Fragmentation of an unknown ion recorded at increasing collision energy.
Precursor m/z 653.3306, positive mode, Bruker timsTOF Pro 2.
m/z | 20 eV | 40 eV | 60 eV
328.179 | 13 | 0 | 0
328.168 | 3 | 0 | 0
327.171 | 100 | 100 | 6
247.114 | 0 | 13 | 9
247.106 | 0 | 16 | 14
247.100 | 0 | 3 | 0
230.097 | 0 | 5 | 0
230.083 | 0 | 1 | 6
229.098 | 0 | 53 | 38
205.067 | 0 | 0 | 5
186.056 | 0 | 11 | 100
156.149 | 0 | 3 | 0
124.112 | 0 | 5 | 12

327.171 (C19H23N2O3+) dominates at low energy and 186.056 (C11H8NO2+) at high energy.
Ionized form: [2M+H]+. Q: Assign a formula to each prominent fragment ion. 327.171 C19H23N2O3+, 247.106 C13H15N2O3+, 229.098 C13H13N2O2+, 186.056 C11H8NO2+, 124.112 C8H14N+. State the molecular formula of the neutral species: C19H22N2O3. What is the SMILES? c1ccc(-c2oc(C)nc2C(=O)N2CCOC3(CCCC3)C2)cc1.
